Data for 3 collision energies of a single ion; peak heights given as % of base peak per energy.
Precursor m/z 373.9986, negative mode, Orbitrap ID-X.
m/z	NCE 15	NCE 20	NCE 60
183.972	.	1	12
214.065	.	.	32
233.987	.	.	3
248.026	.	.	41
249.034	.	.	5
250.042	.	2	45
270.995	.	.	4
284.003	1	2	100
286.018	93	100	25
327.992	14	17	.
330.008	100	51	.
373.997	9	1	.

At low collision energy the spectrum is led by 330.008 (C17H10Cl2NO2-); at high energy, 284.003 (C16H8Cl2N-) takes over.
adduct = [M-H]-
formula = C18H11Cl2NO4
smiles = O=C(O)C(=Cc1c(C(=O)O)[nH]c2cc(Cl)cc(Cl)c12)c1ccccc1
